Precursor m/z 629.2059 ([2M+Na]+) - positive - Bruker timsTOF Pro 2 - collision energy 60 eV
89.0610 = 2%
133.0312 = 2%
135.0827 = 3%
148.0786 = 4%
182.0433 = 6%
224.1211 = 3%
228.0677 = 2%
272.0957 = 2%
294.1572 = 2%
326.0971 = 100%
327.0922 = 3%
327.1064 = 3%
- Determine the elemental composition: C14H16F3NO3
- Annotation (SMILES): COC(C(=O)NC1CC(O)C1)c1ccccc1C(F)(F)F
